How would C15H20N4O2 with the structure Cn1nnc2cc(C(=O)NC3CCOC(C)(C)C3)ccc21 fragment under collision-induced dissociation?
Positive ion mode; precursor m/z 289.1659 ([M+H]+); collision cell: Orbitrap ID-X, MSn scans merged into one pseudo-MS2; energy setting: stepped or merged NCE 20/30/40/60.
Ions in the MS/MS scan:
# peak_mz	int	Ion
55.0542	12	C4H7+
63.0229	53
65.0385	33	C5H5+
66.0338	11	C4H4N+
67.0542	12	C5H7+
69.0698	16	C5H9+
79.0541	9	C6H7+
95.0855	38	C7H11+
104.0494	60
106.0651	27	C7H8N+
117.0209	22
132.0444	75
160.0506	85	C8H6N3O+
177.0772	100	C8H9N4O+
233.1035	13	C11H13N4O2+
289.1660	78	C15H21N4O2+
